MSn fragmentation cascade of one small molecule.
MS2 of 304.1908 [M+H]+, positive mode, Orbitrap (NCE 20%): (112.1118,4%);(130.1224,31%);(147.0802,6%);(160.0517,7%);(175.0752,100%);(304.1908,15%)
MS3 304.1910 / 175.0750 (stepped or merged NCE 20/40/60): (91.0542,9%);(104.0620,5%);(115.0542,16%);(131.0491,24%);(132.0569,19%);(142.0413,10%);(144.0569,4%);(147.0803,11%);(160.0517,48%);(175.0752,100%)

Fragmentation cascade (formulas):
C18H26NO3+, minus C7H15NO gives C11H11O2+
{"formula": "C18H25NO3", "smiles": "COc1ccc(C2CC2C(=O)N2CCC(C)OC(C)C2)cc1"}
